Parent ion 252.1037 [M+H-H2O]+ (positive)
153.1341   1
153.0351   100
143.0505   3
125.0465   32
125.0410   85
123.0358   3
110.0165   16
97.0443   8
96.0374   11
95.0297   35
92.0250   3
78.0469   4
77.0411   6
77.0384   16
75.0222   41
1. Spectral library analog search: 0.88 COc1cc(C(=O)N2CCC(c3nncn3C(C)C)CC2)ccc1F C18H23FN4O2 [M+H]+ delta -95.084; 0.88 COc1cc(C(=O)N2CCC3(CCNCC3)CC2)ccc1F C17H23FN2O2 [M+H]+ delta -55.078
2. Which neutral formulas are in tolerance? C13H16FNO4 (+2.4 ppm), C11H21F2NS2 (-5.1 ppm), C8H17ClFN5O2 (+5.6 ppm); 19 CHNOPSFCl formulas within 10 ppm
3. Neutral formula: C13H16FNO4
4. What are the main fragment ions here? 153.0351 C8H6FO2+; 125.0410 C7H6FO+; 75.0222 C6H3+
5. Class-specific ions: 77.0384 = phenyl
6. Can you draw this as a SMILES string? COc1cc(C(=O)NCC(C)(C)C(=O)O)ccc1F
7. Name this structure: 3-[(4-fluoro-3-methoxyphenyl)formamido]-2,2-dimethylpropanoic acid
8. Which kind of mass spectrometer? Bruker timsTOF Pro 2
9. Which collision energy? 40 eV
10. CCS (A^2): 162.4
